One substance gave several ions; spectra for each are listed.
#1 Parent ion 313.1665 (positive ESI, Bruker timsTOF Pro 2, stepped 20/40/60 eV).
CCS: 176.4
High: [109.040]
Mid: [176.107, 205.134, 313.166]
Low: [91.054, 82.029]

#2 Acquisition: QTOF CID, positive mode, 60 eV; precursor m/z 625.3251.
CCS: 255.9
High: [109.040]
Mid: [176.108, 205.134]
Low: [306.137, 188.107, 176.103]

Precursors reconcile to 312.1592 from 313.1665 as [M+H]+, 312.1589 from 625.3251 as [2M+H]+.
Formula	C17H20N4O2
Fragments	from the [2M+H]+ precursor, 205.134 C12H17N2O+, 176.108 C11H14NO+, 109.040 C5H5N2O+
Smiles	Cc1[nH]ncc1C(=O)NCC1CC(=O)N(C)C1c1ccccc1
Name	5-methyl-N-{[(2R,3S)-1-methyl-5-oxo-2-phenylpyrrolidin-3-yl]methyl}-1H-pyrazole-4-carboxamide
